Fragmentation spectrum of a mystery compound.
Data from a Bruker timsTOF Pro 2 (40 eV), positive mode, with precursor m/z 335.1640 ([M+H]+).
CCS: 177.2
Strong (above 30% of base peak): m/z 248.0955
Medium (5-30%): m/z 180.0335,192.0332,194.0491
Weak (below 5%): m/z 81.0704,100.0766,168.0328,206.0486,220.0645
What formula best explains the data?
C17H23ClN4O
Which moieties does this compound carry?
tertiary amine; nitrile; pyridine; piperidine; morpholine; aryl chloride
SMILES:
Cc1nc(N2CCCCC2CN2CCOCC2)c(Cl)cc1C#N
